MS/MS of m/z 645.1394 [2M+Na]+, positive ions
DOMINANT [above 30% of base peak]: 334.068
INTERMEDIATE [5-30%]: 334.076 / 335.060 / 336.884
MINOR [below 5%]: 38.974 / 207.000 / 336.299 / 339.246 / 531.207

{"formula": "C13H17N3O2S2", "instrument": "Bruker timsTOF Pro 2", "collision_energy": "40 eV", "ccs": "228.8"}
